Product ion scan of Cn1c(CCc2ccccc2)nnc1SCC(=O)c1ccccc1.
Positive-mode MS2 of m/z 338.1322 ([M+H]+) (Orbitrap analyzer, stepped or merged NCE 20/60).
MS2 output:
91.0539: 39, 97.0632: 4, 105.0332: 3, 142.0431: 18, 186.1023: 9, 188.1180: 3, 218.0746: 10, 338.1320: 100
